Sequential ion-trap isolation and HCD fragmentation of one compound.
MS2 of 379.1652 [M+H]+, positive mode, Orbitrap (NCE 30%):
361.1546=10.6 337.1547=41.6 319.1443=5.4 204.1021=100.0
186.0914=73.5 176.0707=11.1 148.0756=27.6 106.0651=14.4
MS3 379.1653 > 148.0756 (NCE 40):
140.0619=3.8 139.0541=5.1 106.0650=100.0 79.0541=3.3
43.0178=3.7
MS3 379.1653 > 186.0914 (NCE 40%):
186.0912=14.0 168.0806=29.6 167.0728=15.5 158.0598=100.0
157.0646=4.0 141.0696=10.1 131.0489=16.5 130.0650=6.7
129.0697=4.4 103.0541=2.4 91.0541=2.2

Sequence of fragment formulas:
C22H23N2O4+ -(C13H13NO3)-> C9H10NO+
C22H23N2O4+ -(C10H11NO3)-> C12H12NO+
Q: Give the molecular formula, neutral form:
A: C22H22N2O4
Q: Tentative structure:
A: CC(=O)Nc1ccc(CC(=O)N2CCCC3(C2)OC(=O)c2ccccc23)cc1
